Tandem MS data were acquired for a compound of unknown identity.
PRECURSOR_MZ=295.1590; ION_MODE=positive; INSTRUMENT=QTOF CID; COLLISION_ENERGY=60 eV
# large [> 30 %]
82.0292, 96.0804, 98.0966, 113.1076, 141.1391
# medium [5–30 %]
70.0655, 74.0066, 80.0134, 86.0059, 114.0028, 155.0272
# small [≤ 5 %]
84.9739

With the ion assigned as [M+H]+, the free molecule has mass 295.1590 - 1.0073 = 294.1517.
A 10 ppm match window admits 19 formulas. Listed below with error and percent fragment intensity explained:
C14H22N4OS +1.0 ppm, 98%
C11H23FN4O2S -2.9 ppm, 92%
C12H27N2O2PS -4.6 ppm, 92%
C11H20F2N4O3 +4.7 ppm, 92%
C16H23ClN2O +6.2 ppm, 87%
The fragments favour C14H22N4OS (+1.0 ppm; RDBE 6).
Product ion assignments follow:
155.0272 C6H7N2OS+, loss of C8H16N2
141.1391 C8H17N2+, loss of C6H6N2OS
113.1076 C6H13N2+, loss of C8H10N2OS
98.0966 C6H12N+, loss of C8H11N3OS
96.0804 C6H10N+, loss of C8H13N3OS
82.0292 C4H4NO+, loss of C10H19N3S
70.0655 C4H8N+, loss of C10H15N3OS; pyrrolinium (proline/pyrrolidine immonium)
The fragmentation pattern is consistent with CNc1snc(C)c1C(=O)N1CCC2CCC(C1)N2C, formula C14H22N4OS.
